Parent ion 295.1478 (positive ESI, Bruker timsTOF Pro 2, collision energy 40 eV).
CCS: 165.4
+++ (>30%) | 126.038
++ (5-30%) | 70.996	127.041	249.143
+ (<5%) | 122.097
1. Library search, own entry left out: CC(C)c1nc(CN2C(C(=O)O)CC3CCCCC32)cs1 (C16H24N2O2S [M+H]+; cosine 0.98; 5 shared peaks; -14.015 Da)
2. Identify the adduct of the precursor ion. [M+H]+
3. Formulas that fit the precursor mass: C15H22N2O2S (+1.1 ppm), C14H24ClFO3 (+2.5 ppm), C13H24FO4P (+3.1 ppm); 25 CHNOPSFCl formulas within 10 ppm
4. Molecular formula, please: C15H22N2O2S
5. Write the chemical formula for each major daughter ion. 249.143 C14H21N2S+; 126.038 C6H8NS+
6. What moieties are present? carboxylic acid, tertiary amine, pyrrolidine, thiazole
7. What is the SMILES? CCc1nc(CN2C(C(=O)O)CC3CCCCC32)cs1
8. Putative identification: 1-[(2-ethyl-1,3-thiazol-4-yl)methyl]-octahydro-1H-indole-2-carboxylic acid
